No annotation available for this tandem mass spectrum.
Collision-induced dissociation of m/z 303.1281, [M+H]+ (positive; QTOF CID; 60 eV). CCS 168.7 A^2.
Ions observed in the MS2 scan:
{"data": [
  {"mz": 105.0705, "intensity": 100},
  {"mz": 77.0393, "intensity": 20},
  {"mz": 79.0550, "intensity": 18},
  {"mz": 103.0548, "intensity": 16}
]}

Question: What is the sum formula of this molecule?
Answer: C15H18N4OS
Question: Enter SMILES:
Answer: Cc1cccc(CN(CC(=O)Nc2nncs2)C2CC2)c1
